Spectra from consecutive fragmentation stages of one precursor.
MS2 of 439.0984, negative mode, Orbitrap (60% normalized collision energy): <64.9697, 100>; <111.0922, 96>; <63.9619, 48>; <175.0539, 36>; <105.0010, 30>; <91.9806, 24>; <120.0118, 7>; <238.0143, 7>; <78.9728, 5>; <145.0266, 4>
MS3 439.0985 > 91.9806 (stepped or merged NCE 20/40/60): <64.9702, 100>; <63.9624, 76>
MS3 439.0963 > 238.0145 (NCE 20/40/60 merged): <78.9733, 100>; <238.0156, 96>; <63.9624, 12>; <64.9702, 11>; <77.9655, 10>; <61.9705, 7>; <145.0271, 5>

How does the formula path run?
C17H22F3N2O4S2- -(C16H20F3NO2S)-> CH2NO2S-
What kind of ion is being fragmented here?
[M-H]-
Elemental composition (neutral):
C17H23F3N2O4S2
Resolved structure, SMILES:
O=S(=O)(Cc1ccc(C(F)(F)F)cc1)NCC1CCN(S(=O)(=O)C2CC2)CC1
